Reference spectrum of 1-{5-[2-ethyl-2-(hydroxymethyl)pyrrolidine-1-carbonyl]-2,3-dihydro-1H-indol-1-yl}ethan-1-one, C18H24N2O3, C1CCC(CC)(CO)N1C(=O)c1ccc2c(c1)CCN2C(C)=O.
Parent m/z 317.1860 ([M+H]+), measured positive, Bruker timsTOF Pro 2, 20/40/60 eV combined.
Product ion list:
**STRONG (>30%)** 188.0716 146.0609
**MEDIUM (5-30%)** 317.1874 118.0658 112.1125
**WEAK (<5%)** 117.0583 91.0548
